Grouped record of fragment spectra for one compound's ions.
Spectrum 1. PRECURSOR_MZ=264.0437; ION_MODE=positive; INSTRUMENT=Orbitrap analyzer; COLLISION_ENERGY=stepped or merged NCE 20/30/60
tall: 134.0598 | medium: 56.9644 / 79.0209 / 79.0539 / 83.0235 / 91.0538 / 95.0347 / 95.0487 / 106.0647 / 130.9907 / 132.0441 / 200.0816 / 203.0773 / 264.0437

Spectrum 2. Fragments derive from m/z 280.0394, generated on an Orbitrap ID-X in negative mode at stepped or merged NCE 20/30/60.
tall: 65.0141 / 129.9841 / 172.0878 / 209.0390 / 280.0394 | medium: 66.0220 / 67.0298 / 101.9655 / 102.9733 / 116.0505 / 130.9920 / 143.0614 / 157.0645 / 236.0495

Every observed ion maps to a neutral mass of 281.0470 from 264.0437 as [M+H-H2O]+, 281.0467 from 280.0394 as [M-H]-.
1. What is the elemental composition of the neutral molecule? C11H11N3O4S
2. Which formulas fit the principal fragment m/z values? from the [M+H-H2O]+ precursor, 134.0598 C8H8NO+, 132.0441 C8H6NO+, 130.9907 C3H3N2O2S+, 106.0647 C7H8N+, 91.0538 C7H7+
3. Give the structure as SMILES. CN(c1ccccc1C(=O)O)S(=O)(=O)c1cn[nH]c1
